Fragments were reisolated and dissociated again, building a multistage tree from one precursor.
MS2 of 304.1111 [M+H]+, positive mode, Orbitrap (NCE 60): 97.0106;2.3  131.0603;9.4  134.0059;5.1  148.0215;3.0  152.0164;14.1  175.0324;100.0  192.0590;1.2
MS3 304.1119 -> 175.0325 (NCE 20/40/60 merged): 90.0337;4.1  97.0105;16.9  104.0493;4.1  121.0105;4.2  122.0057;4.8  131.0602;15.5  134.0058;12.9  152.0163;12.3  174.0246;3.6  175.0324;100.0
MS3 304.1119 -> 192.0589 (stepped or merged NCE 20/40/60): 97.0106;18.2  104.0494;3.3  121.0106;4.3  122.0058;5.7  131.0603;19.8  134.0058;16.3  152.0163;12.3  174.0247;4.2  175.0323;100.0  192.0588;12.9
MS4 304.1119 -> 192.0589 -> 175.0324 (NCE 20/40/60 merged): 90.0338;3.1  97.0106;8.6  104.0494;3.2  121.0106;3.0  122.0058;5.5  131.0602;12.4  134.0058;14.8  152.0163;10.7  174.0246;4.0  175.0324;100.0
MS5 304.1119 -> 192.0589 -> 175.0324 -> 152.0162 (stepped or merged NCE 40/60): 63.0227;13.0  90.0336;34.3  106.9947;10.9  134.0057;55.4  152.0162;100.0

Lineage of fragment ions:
C15H18N3O2S+ -(C6H11NO2)-> C9H7N2S+
C15H18N3O2S+ -(C6H8O2)-> C9H10N3S+ -(H3N)-> C9H7N2S+
Question: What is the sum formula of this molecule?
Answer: C15H17N3O2S
Question: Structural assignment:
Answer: O=C(NCc1nccnc1-c1ccsc1)OC1CCCC1
